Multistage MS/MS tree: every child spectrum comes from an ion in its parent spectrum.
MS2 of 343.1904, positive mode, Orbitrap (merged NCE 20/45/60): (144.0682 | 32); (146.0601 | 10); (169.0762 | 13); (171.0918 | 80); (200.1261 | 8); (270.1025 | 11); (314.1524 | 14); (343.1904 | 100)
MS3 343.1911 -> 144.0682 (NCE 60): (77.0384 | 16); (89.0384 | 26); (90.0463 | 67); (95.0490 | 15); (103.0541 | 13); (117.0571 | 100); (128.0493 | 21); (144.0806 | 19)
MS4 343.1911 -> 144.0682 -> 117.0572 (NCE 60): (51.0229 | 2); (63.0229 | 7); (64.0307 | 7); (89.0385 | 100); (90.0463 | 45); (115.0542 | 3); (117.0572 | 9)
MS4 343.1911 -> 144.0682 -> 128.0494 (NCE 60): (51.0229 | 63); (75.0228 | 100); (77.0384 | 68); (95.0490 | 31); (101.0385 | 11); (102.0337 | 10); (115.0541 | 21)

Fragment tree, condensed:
C22H23N4+ -(C13H15N2)-> C9H8N2+ -(CHN)-> C8H7N+
C22H23N4+ -(C13H15N2)-> C9H8N2+ -(H2N)-> C9H6N+
Q: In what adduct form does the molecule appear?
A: [M+H]+
Q: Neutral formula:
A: C22H22N4
Q: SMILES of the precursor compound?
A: CCn1c(=NN=c2ccc3ccccc3n2CC)ccc2ccccc21
